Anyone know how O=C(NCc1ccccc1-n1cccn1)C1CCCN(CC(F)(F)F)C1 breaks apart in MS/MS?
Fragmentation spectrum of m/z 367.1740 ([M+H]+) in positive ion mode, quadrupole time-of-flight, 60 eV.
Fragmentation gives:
77.040 (0.025)
82.066 (0.033) C5H8N+
83.012 (0.076) C2H2F3+
83.074 (0.025) C5H9N+
92.032 (0.030) C3H4F2N+
103.055 (0.118)
110.022 (0.379) C3H3F3N+
112.038 (0.128) C3H5F3N+
117.058 (0.294)
124.038 (0.053) C4H5F3N+
126.054 (0.131) C4H7F3N+
128.050 (0.021)
128.062 (0.028)
130.066 (0.985)
138.053 (0.482) C5H7F3N+
140.050 (0.026)
156.069 (0.087) C10H8N2+
157.077 (0.678)
164.068 (0.035) C7H9F3N+
166.085 (1.000) C7H11F3N+
